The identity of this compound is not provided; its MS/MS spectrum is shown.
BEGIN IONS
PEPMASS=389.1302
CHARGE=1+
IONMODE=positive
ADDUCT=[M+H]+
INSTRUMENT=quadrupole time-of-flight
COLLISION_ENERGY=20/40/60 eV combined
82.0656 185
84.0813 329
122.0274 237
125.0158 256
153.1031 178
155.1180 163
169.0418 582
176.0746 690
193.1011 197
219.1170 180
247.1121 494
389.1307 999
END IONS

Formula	C17H25ClN2O4S
Smiles	CCS(=O)(=O)N1CCC(NC(=O)C(C)Oc2ccc(Cl)cc2C)CC1
